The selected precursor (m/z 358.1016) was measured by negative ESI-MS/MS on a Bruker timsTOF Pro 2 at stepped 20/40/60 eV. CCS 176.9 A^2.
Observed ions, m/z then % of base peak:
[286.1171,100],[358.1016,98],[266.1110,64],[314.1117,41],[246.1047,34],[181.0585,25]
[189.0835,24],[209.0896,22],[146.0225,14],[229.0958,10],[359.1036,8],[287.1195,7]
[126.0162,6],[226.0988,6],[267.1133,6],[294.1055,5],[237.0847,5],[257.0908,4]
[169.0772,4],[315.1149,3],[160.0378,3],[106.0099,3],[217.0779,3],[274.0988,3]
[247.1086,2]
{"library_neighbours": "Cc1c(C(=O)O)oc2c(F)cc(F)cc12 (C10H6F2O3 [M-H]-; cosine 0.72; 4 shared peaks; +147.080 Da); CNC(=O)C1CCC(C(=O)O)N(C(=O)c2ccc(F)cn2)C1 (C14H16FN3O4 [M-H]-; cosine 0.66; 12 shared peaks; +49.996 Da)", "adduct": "[M-H]-", "candidate_formulas": "C15H16F3N3O4 (-1.2 ppm), C23H18ClNO (+3.3 ppm), C14H14FN9S (+3.3 ppm), C9H23ClN7O2PS (+8.0 ppm), C17H23ClFNO2S (-9.3 ppm); 91 CHNOPSFCl formulas within 10 ppm", "formula": "C15H16F3N3O4", "precursor_ion": "C15H15F3N3O4-", "smiles": "CNC(=O)C1CCC(C(=O)O)N(C(=O)c2ccc(C(F)(F)F)cn2)C1"}
